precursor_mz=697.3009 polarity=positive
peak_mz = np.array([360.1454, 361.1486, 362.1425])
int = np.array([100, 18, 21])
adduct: [2M+Na]+
neutral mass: 337.1557
formula: C17H24ClN3O2
instrument: Bruker timsTOF Pro 2
collision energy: 40 eV
ccs: 253.4
